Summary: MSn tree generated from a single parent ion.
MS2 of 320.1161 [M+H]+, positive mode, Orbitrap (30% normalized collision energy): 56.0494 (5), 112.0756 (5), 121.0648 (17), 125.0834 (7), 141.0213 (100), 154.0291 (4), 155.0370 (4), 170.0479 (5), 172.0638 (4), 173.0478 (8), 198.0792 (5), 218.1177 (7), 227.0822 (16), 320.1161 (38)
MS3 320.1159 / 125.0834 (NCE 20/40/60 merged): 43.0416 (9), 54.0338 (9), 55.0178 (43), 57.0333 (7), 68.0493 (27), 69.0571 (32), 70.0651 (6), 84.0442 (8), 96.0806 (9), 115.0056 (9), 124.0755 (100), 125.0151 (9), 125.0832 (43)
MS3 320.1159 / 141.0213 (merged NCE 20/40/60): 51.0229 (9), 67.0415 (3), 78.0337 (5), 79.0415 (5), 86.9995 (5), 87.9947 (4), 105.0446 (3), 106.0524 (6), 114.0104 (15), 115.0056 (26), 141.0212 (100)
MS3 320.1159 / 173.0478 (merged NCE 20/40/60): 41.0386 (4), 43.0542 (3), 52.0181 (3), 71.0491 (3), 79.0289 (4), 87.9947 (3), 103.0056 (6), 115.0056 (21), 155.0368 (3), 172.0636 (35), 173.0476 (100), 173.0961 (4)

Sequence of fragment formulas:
C16H19ClN3O2+, minus C9H8ClN2O gives C7H11NO+
C16H19ClN3O2+, minus C10H13NO2 gives C6H6ClN2+
{"formula": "C16H18ClN3O2", "smiles": "CC(Oc1ccccc1)C(=O)N1CC(Cn2cc(Cl)cn2)C1", "name": "1-{3-[(4-chloro-1H-pyrazol-1-yl)methyl]azetidin-1-yl}-2-phenoxypropan-1-one"}
